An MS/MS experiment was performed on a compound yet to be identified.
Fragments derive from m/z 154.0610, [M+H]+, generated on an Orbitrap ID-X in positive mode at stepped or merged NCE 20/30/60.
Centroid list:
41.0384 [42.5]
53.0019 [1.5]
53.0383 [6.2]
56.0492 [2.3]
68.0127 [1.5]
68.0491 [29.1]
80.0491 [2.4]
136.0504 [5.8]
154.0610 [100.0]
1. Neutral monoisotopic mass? 153.0538
2. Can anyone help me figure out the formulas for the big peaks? 136.0504 C6H6N3O+, 41.0384 C3H5+
3. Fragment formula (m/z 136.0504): C6H6N3O+
4. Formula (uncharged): C6H7N3O2
5. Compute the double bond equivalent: 5
6. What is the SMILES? C=CCn1cc(C(=O)O)nn1
